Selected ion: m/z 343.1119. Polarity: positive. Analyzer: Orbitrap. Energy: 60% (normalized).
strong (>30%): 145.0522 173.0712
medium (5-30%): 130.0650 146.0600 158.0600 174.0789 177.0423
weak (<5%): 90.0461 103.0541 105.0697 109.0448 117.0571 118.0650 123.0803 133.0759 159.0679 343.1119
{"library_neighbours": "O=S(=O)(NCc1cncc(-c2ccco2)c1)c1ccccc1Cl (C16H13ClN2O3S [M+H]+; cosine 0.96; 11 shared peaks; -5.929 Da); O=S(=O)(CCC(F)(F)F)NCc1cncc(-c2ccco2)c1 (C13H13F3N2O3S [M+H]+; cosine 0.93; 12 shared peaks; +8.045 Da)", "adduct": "[M+H]+", "candidate_formulas": "C12H24Cl2N4OS (-0.5 ppm), C13H13F3N6O2 (-1.7 ppm), C18H18N2O3S (+2.4 ppm), C15H16F6O2 (-2.4 ppm), C16H15FN6S (-4.9 ppm); 46 CHNOPSFCl formulas within 5 ppm", "formula": "C18H18N2O3S", "smiles": "Cc1ccc(S(=O)(=O)NCc2cncc(-c3ccco3)c2)cc1C"}
